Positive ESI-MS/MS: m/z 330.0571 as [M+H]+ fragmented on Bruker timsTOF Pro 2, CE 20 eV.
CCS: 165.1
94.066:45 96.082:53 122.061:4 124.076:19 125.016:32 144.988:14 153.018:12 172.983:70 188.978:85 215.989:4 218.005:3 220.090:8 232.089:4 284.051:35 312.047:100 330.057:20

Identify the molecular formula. C14H16ClNO4S. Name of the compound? rac-(1R,4S,5S)-2-(4-chloro-2-methylbenzenesulfonyl)-5-methyl-2-azabicyclo[2.1.1]hexane-1-carboxylic acid. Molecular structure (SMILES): C(=O)(O)C12CC(CN1S(=O)(=O)c1ccc(Cl)cc1C)C2C.
